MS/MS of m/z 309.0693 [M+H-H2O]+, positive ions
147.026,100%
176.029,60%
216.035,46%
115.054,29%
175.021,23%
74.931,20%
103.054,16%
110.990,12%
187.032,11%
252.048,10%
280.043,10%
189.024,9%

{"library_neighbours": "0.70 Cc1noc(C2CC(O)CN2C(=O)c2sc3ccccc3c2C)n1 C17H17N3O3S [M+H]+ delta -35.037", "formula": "C17H14N2O3S", "smiles": "OC(CNc1nc2ccccc2o1)c1ccc(-c2ccco2)s1", "instrument": "Orbitrap ID-X", "collision_energy": "NCE 60"}
